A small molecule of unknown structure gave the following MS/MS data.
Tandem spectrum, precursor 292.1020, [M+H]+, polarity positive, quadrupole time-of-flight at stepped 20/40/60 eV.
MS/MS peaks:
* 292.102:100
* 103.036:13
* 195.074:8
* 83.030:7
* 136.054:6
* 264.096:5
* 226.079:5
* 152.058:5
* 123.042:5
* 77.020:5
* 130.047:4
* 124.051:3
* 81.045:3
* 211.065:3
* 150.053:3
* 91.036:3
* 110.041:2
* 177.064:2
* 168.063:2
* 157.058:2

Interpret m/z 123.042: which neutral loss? C5H7N5O2
Neutral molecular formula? C10H12F3N5O2
Q: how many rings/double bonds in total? 6
Structure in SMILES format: CCC(O)(Cn1cnc2c(nnn2C)c1=O)C(F)(F)F
